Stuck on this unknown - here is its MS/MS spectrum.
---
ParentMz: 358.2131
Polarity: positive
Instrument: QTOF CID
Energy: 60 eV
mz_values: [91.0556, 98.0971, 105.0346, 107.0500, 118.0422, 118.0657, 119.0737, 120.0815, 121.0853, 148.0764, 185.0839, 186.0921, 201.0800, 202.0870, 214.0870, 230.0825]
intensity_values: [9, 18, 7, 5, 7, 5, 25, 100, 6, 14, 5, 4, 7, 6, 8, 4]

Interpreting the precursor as [M+H]+ gives M = 358.2131 - 1.0073, i.e. 357.2058 Da.
Elemental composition C20H27N3O3 (+1.6 ppm, RDBE 9), picked from 41 formulas within 10 ppm.
Fragments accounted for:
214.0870 C13H12NO2+, loss of C7H16N2O
201.0800 C12H11NO2+, loss of C8H17N2O
148.0764 C9H10NO+, loss of C11H18N2O2
120.0815 C8H10N+, loss of C12H18N2O3
119.0737 C8H9N+, loss of C12H19N2O3
98.0971 C6H12N+, loss of C14H16N2O3
91.0556 C7H7+, loss of C13H21N3O3; benzyl/tropylium
Cleaved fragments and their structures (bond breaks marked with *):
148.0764 *Cc1ccc(C(=O)NC)cc1
120.0815 *c1ccc(CN(*)C)cc1
119.0737 *c1ccc(CN(*)C)cc1
98.0971 *CN(*)C1CCCC1
Structure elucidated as CNC(=O)c1ccc(CN(C)C(=O)C2CC(=O)N(C3CCCC3)C2)cc1; its formula is C20H27N3O3.
